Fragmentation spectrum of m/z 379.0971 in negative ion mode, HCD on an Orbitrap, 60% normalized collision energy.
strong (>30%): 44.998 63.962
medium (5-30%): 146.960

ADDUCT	[M+HCOO]-
FORMULA	C16H18N2O4S
GROUPS	amide; aniline nitrogen; sulfonamide; benzene ring; furan
SMILES	Cc1cc(C(=O)Nc2ccc(N3CCCS3(=O)=O)cc2)c(C)o1
